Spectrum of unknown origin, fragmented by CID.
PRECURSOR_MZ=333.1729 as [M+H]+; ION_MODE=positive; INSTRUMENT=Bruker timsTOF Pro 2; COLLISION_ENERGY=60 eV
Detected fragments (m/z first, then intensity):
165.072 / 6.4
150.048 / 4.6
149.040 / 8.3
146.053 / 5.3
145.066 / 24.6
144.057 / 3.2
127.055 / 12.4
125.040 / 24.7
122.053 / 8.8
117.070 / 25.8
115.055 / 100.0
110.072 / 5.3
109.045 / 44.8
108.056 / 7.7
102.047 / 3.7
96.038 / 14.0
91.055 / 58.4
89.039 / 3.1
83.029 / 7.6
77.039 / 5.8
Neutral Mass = 332.1649
Precursor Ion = C17H22FN4O2+
Formula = C17H21FN4O2
Rdbe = 9
Groups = secondary amine, benzene ring, aryl fluoride
Smiles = Fc1c(CNCC2CCC(c3ncn[nH]3)O2)cccc1OC1CC1
Name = [(3-cyclopropoxy-2-fluorophenyl)methyl]({[(2R,5S)-5-(1H-1,2,4-triazol-5-yl)oxolan-2-yl]methyl})amine
